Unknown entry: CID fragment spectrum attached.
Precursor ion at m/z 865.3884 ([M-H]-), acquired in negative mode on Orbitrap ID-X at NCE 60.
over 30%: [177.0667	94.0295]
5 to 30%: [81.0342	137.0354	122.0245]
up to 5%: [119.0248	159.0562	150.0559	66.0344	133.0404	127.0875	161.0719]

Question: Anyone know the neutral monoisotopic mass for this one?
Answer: 866.3963
Question: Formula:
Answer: C45H54N8O10
Question: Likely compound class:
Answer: Organic acids and derivatives > Peptidomimetics > Depsipeptides
Question: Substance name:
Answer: Pristinamycin IA
Question: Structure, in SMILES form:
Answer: O=C1CCN2C(=O)C(Cc3ccc(N(C)C)cc3)N(C)C(=O)C3CCCN3C(=O)C(CC)NC(=O)C(NC(=O)c3ncccc3O)C(C)OC(=O)C(c3ccccc3)NC(=O)C2C1
